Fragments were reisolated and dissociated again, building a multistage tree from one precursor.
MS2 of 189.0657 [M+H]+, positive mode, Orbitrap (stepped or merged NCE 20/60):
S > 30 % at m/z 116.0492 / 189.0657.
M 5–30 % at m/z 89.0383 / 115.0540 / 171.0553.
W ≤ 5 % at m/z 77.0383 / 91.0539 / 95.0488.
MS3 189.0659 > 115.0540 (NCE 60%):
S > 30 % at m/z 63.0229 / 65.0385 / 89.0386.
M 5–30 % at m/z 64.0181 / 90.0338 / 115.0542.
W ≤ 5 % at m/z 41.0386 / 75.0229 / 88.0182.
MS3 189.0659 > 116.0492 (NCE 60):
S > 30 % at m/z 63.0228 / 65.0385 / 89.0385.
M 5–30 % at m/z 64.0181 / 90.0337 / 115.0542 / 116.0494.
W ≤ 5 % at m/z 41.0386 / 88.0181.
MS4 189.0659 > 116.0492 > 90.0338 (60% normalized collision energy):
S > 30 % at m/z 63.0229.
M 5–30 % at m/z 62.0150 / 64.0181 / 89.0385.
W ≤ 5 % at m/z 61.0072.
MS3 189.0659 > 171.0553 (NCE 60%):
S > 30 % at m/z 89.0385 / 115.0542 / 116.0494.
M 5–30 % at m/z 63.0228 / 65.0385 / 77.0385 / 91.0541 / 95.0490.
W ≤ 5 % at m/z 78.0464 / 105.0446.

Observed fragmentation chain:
C10H9N2O2+ -(H2O)-> C10H7N2O+
Formula: C10H8N2O2
Smiles: O=C(O)c1cc(-c2ccccc2)n[nH]1
